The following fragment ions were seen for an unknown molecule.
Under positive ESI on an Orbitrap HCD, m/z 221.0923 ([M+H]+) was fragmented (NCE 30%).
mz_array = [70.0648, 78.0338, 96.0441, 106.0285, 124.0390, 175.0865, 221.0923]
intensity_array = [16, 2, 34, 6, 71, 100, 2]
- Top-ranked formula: C11H12N2O3
- Which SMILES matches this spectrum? C1(C(=O)O)CCCN1C(=O)c1ccccn1
